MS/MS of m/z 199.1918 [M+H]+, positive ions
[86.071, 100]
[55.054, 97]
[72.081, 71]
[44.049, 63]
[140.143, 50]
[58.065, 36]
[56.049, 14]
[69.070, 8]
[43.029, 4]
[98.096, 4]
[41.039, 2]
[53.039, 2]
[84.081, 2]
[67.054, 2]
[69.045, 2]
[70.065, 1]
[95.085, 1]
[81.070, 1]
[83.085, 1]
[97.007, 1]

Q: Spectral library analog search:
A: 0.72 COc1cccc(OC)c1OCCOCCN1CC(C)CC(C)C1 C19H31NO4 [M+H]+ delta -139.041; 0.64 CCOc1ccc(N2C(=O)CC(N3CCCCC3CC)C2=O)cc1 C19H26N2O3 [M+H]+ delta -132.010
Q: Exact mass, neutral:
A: 198.1844
Q: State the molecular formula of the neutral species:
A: C10H22N4
Q: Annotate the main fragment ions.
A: 86.071 C3H8N3+; 72.081 C4H10N+; 55.054 C4H7+
Q: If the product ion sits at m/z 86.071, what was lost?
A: C7H15N
Q: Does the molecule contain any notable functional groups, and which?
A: tertiary amine, guanidine, long alkyl chain
Q: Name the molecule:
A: guanethidine sulfate
Q: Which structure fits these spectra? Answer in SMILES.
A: NC(N)=NCCN1CCCCCCC1
Q: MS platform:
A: Orbitrap ID-X
Q: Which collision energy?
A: NCE 60%
